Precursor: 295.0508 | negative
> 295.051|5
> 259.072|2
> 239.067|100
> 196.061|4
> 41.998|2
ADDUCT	[M+Cl]-
FORMULA	C10H13FN2O5
FRAGMENTS	239.067 C10H11N2O5-; 196.061 C9H10NO4-
CLASS	Nucleosides, nucleotides, and analogues > Pyrimidine nucleosides > Pyrimidine 2-deoxyribonucleosides
GROUPS	alcohol, pyrimidine
SMILES	CC1(F)C(O)C(CO)OC1n1ccc(=O)[nH]c1=O
INSTRUMENT	Orbitrap ID-X
COLLISION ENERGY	NCE 20
